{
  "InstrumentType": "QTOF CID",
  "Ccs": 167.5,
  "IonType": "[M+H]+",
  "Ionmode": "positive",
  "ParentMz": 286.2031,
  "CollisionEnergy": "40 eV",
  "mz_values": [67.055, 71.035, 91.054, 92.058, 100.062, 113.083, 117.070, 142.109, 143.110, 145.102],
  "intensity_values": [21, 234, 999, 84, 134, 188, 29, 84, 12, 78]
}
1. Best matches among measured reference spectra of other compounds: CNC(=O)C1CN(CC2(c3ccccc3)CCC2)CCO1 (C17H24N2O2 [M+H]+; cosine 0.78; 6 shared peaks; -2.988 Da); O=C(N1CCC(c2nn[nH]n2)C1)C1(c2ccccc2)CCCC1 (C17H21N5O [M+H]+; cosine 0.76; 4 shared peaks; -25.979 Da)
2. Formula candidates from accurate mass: C16H23N5 (+1.7 ppm), C13H24FN5O (-2.3 ppm), C15H28ClN3 (-4.7 ppm), C10H25F2N5O2 (-6.3 ppm), C15H27NO4 (+6.4 ppm)
3. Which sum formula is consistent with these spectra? C16H23N5
4. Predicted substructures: secondary amine; benzene ring
5. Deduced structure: CCCn1nnnc1CNC(c1ccccc1)C1CCC1
6. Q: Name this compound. [cyclobutyl(phenyl)methyl][(1-propyl-1H-1,2,3,4-tetrazol-5-yl)methyl]amine
